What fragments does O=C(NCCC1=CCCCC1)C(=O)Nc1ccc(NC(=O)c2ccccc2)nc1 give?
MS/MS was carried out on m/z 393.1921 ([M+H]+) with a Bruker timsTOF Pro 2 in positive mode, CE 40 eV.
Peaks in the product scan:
222.0666[100], 240.0772[61], 105.0339[41], 119.0246[8], 375.1819[6], 77.0385[3], 121.0386[3]
